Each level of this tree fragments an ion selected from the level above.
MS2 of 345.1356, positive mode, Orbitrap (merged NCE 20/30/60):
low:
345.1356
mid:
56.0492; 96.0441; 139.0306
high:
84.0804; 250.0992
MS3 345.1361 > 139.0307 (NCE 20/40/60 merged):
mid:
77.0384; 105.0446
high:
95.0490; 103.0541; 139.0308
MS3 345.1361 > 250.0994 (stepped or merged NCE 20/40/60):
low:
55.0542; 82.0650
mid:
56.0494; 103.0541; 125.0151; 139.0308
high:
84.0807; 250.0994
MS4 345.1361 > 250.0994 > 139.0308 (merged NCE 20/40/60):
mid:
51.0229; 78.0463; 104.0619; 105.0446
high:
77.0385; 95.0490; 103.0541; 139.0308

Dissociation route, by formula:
C19H22ClN2O2+ -(C11H14N2O2)-> C8H8Cl+
C19H22ClN2O2+ -(C5H5NO)-> C14H17ClNO+ -(C6H9NO)-> C8H8Cl+
Adduct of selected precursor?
[M+H]+
Formula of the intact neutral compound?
C19H21ClN2O2
Inferred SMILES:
O=C(CCc1cccc(Cl)c1)N1CCCC(Oc2ccncc2)C1
